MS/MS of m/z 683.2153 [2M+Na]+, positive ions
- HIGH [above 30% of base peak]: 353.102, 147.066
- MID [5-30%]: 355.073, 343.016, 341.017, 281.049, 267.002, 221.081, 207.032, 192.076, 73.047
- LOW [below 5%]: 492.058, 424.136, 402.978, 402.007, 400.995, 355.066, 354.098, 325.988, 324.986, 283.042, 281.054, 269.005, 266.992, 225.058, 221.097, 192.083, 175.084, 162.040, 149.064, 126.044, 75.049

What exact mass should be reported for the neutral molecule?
330.1128
Which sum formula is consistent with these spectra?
C16H15FN4O3
Fragment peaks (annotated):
353.102 C16H15FN4NaO3+
What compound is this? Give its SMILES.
Cc1nnc(C2CN(C(=O)c3cc4c(F)cccc4[nH]3)CCO2)o1
Name:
4-fluoro-2-[2-(5-methyl-1,3,4-oxadiazol-2-yl)morpholine-4-carbonyl]-1H-indole
Instrument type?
Bruker timsTOF Pro 2
Energy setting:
60 eV
Collision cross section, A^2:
240.4
